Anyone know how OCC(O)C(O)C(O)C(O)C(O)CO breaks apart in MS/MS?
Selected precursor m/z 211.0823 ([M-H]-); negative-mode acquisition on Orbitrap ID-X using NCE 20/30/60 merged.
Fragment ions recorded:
59.0133[321];
71.0133[240];
73.0290[88];
85.0290[84];
89.0240[192];
101.0240[315];
193.0711[175];
211.0816[999]
